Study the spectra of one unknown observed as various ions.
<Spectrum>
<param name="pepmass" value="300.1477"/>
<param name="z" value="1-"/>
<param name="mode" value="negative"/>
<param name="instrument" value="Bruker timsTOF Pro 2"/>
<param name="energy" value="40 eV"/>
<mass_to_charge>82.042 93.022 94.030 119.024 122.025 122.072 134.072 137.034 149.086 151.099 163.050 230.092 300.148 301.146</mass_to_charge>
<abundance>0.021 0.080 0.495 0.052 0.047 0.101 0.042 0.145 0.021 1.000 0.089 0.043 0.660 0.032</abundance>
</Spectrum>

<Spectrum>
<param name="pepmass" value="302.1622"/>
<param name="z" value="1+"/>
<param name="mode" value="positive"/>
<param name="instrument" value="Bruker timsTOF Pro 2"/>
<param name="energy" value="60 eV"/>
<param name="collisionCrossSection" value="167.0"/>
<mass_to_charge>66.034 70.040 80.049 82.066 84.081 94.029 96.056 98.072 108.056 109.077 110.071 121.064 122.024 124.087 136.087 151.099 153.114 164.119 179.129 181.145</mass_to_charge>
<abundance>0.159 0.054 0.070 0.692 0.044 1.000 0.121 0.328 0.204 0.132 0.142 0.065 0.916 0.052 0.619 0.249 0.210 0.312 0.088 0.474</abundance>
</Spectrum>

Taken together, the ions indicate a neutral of 301.1550 from 300.1477 as [M-H]-, 301.1549 from 302.1622 as [M+H]+.
Formula	C15H19N5O2
Fragments	from the [M+H]+ precursor, 181.145 C9H17N4+, 136.087 C7H10N3+, 122.024 C6H4NO2+, 94.029 C5H4NO+, 82.066 C5H8N+
Smiles	CCn1cnnc1C1CCN(C(=O)c2cccnc2O)CC1
Name	3-[4-(4-ethyl-4H-1,2,4-triazol-3-yl)piperidine-1-carbonyl]pyridin-2-ol
